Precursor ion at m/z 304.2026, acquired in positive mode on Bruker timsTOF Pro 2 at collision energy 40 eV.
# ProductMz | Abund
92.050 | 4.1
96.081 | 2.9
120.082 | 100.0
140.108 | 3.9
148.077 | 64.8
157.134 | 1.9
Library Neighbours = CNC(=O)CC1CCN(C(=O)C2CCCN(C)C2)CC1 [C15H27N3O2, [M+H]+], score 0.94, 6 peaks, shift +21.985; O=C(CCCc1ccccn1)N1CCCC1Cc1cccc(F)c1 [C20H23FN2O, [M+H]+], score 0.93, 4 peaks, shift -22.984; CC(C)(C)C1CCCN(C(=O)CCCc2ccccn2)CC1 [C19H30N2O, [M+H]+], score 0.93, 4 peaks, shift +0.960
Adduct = [M+H]+
Formula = C17H25N3O2
Rdbe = 7
Smiles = NC(=O)CCC1CCCN(C(=O)CCCc2ccccn2)C1
